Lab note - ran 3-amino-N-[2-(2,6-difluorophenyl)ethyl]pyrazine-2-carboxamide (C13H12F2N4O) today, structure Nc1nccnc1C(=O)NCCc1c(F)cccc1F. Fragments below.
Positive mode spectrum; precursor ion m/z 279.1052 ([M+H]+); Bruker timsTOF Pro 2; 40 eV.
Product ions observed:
67.0296 (131); 94.0407 (999); 96.0564 (28); 101.0395 (99); 121.0460 (136);
122.0356 (40) [C5H4N3O+]; 141.0521 (226) [C8H7F2+]
CCS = 162.9
